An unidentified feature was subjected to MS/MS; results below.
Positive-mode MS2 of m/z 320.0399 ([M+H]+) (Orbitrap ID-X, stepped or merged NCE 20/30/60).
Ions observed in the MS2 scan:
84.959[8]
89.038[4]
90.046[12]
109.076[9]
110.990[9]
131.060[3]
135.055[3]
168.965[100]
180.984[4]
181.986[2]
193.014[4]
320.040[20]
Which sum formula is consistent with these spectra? C14H14BrN3O
Proposed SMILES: Cc1ncnc(C(=O)NCc2ccc(Br)cc2)c1C
Molecule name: N-[(4-Bromophenyl)methyl]-5,6-dimethylpyrimidine-4-carboxamide
